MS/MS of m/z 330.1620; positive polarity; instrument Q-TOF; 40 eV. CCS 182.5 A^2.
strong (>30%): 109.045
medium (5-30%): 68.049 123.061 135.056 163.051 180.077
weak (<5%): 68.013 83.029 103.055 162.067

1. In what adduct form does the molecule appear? [M+H]+
2. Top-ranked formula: C18H20FN3O2
3. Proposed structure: CC(C)(CNC(=O)c1cc(=O)[nH]c(C2CC2)n1)c1ccccc1F
